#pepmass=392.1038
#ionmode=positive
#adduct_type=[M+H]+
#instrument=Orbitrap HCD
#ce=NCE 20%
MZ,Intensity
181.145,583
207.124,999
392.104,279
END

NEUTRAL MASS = 391.0967
FORMULA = C18H19Cl2N5O
SMILES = CCn1cnnc1C1CCN(C(=O)c2cc3c(Cl)c(Cl)ccc3[nH]2)CC1
